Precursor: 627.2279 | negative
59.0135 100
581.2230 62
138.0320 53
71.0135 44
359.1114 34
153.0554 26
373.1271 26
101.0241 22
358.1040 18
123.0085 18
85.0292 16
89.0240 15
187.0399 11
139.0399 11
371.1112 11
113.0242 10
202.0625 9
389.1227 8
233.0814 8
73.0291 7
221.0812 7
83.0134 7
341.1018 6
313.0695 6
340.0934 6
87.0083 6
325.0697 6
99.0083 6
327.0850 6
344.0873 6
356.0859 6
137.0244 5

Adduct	[M+HCOO]-
Neutral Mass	582.2312
Candidate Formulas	C25H42Cl2FN4O4P (-1.3 ppm), C34H35N2O5P (+2.3 ppm), C28H38O13 (-2.7 ppm), C31H39ClF3O3P (+3.4 ppm); 297 CHNOPSFCl formulas within 5 ppm
Formula	C28H38O13
Precursor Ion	C29H39O15-
Diagnostic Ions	59.0135 = acetate or sugar cross-ring ion
Class	Lignan glycosides
Smiles	OCC1OC(OCC2Cc3cc(OC)c(O)c(OC)c3C(c3cc(OC)c(O)c(OC)c3)C2CO)C(O)C(O)C1O
Instrument	Orbitrap ID-X
Collision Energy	NCE 15/20/60 merged
